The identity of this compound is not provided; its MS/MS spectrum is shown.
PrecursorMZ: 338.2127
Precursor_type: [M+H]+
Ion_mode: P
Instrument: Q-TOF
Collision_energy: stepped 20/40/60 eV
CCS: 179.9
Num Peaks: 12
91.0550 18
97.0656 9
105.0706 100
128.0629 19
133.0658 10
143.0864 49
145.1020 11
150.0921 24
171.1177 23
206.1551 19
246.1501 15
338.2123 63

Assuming [M+H]+, what neutral mass results? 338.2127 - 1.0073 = 337.2054 Da.
Only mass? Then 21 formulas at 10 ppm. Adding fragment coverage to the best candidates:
C19H28FNO3 +0.3 ppm, 100%
C22H27NO2 +3.7 ppm, 100%
C17H28ClN5 +6.2 ppm, 97%
C19H31NO2S -6.3 ppm, 100%
C15H24FN7O +8.3 ppm, 95%
Result: C22H27NO2 (+3.7 ppm, RDBE 10). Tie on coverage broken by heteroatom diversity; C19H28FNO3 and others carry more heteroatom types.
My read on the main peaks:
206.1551 C13H20NO+, loss of C9H8O
171.1177 C13H15+, loss of C9H13NO2
150.0921 C9H12NO+, loss of C13H16O
143.0864 C11H11+, loss of C11H17NO2
128.0629 C10H8+, loss of C12H20NO2
105.0706 C8H9+, loss of C14H19NO2
91.0550 C7H7+, loss of C15H21NO2; benzyl/tropylium
Substructures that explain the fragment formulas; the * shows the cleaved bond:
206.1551 *NCC1(c2ccccc2C)CCOCC1
150.0921 *NC(=O)CCc1ccccc1
105.0706 *CCc1ccccc1
In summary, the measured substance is Cc1ccccc1C1(CNC(=O)CCc2ccccc2)CCOCC1, of composition C22H27NO2.
